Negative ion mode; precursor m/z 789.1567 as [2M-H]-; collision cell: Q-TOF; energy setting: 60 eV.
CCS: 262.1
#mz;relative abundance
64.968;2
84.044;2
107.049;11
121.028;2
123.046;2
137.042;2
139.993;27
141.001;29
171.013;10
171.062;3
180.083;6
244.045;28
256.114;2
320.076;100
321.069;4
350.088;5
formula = C18H18FNO6S
precursor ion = C36H35F2N2O12S2-
rdbe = 10
groups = carboxylic acid; methoxy; sulfonamide; benzene ring; morpholine; aryl fluoride
smiles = COc1ccc(S(=O)(=O)N2CCOCC2c2cccc(F)c2)cc1C(=O)O
